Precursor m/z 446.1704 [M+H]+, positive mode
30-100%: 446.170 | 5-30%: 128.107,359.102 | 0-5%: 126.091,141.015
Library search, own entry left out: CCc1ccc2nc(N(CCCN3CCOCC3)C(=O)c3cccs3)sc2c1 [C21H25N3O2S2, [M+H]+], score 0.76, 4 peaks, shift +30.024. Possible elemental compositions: C23H25F2N3O2S (-1.0 ppm), C15H29FN3O9P (+1.3 ppm), C18H37ClNO3PS2 (-2.2 ppm), C17H30ClF2N3O4S (+4.0 ppm), C21H24F5N3S (+4.5 ppm); 98 CHNOPSFCl formulas within 5 ppm. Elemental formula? C23H25F2N3O2S. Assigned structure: Cc1ccc(C)c2sc(N(CCCN3CCOCC3)C(=O)c3ccc(F)cc3F)nc12. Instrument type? Orbitrap ID-X. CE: NCE 20.
